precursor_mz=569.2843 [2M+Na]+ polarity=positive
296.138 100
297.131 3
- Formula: C15H19N3O2
- MS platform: Bruker timsTOF Pro 2
- CE: stepped 20/40/60 eV
- CCS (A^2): 225.9
